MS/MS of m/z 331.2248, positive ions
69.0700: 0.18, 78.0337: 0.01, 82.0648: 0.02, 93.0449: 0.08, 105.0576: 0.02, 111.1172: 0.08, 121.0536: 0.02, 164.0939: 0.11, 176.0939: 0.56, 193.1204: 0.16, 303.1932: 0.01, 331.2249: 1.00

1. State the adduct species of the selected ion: [M+H]+
2. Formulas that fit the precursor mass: C9H28ClFN10 (+1.3 ppm), C19H29F3O (+1.4 ppm), C17H26N6O (+2.2 ppm), C15H31N4O2P (-2.8 ppm), C18H31FO4 (-9.4 ppm); 17 CHNOPSFCl formulas within 10 ppm
3. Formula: C17H26N6O
4. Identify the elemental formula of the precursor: C17H27N6O+
5. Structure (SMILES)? C1CC(CC(C)C)(C(=O)NCc2nnc3ccc(N(C)C)nn23)C1
6. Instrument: Bruker timsTOF Pro 2
7. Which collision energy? stepped 20/40/60 eV
8. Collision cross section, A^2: 183.7
